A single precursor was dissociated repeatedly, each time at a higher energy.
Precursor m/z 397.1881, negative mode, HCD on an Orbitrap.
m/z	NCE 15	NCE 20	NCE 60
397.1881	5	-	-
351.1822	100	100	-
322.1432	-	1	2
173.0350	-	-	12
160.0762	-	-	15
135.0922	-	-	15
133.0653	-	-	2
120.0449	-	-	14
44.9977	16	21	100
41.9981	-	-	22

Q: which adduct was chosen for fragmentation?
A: [M+HCOO]-
Q: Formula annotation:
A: C20H24N4O2
Q: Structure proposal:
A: Cn1nc2c(c1CNC(=O)c1cccc(C(=O)NC3CC3)c1)CCCC2
